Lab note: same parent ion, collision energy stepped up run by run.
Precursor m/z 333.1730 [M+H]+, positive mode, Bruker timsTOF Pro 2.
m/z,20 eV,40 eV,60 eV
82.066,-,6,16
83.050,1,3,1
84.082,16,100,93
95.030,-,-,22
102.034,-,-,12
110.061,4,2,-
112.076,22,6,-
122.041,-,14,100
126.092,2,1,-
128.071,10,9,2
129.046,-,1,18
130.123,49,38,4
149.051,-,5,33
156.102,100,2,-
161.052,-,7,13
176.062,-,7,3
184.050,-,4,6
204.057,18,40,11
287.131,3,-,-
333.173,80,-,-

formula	C17H21FN4O2
name	3-(ethoxymethyl)-N-[1-(2-fluorophenyl)-1H-pyrazol-4-yl]pyrrolidine-1-carboxamide
smiles	CCOCC1CCN(C(=O)Nc2cnn(-c3ccccc3F)c2)C1
